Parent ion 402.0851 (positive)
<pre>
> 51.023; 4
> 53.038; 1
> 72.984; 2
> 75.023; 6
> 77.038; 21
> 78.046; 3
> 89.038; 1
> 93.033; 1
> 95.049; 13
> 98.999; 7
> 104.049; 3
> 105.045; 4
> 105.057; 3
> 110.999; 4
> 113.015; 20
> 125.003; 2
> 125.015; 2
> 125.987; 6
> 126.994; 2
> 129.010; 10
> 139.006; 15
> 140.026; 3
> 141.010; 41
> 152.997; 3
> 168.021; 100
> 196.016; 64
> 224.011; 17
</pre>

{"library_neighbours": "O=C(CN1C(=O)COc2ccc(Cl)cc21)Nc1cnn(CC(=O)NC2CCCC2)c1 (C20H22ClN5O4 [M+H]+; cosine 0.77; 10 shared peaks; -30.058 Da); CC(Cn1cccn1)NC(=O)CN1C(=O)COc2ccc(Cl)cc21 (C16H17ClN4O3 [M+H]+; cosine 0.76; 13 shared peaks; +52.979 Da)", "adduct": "[M+H]+", "neutral_mass": "401.0778", "formula": "C19H16ClN3O5", "precursor_ion": "C19H17ClN3O5+", "fragments": "196.016 C9H7ClNO2+; 168.021 C8H7ClNO+; 141.010 C7H6ClO+; 113.015 C6H6Cl+; 77.038 C6H5+", "smiles": "COc1ccc(-c2noc(CN3C(=O)COc4ccc(Cl)cc43)n2)c(OC)c1", "instrument": "Orbitrap ID-X, MSn scans merged into one pseudo-MS2", "collision_energy": "stepped or merged NCE 20/30/40/60"}
